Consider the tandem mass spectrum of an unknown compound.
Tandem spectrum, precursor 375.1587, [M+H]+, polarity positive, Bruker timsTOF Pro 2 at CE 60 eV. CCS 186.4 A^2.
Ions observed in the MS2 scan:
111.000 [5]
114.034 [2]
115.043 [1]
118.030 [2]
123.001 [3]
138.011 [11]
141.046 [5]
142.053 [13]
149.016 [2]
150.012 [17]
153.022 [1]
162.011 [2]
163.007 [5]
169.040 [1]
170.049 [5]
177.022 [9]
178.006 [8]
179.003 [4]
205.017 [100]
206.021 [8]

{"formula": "C19H23ClN4O2", "name": "4-{1-[1-(2-chlorophenyl)-1H-pyrazole-4-carbonyl]piperidin-4-yl}morpholine", "smiles": "O=C(c1cnn(-c2ccccc2Cl)c1)N1CCC(N2CCOCC2)CC1"}
